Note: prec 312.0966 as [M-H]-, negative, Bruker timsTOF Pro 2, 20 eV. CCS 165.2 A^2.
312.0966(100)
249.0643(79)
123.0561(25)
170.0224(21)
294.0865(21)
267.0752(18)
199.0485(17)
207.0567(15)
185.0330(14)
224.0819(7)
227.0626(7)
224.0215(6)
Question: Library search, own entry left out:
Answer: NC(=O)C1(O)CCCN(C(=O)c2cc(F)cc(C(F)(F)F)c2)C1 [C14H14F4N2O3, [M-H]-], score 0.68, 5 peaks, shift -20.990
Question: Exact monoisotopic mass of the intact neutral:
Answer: 313.1038
Question: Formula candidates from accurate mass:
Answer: C14H14F3N3O2 (+0.2 ppm), C15H18F2NO2P (-1.4 ppm), C14H20ClN3OS (+7.4 ppm); 46 CHNOPSFCl formulas within 10 ppm
Question: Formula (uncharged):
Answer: C14H14F3N3O2
Question: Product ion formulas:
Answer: 249.0643 C13H8F3N2-, 170.0224 C8H3F3N-, 123.0561 C6H7N2O-
Question: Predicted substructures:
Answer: amide, alcohol, aniline nitrogen, nitrile, benzene ring, piperidine, trifluoromethyl
Question: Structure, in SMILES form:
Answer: N#Cc1ccc(C(F)(F)F)c(N2CCCC(O)(C(N)=O)C2)c1
